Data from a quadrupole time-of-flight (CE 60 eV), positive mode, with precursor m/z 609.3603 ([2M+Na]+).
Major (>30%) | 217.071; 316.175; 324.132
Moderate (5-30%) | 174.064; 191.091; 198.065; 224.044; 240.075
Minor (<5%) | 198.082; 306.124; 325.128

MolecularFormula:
C14H23N5O2
State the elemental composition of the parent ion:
C28H46N10NaO4+
Annotate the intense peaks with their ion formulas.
316.175 C14H23N5NaO2+, 217.071 C8H10N4NaO2+, 191.091 C7H12N4NaO+, 174.064 C7H9N3NaO+
Moieties:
amide, urea, pyrazole
Structure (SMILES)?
Cn1ccc(NC(=O)CCNC(=O)NC2CCCCC2)n1
Common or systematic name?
3-[(cyclohexylcarbamoyl)amino]-N-(1-methyl-1H-pyrazol-3-yl)propanamide
